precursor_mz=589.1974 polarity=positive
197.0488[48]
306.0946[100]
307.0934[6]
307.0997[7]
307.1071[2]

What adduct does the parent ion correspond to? [2M+Na]+
Elemental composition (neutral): C14H18FNO2S
Proposed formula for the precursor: C28H36F2N2NaO4S2+
Instrument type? Bruker timsTOF Pro 2
CE: stepped 20/40/60 eV
CCS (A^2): 241.2
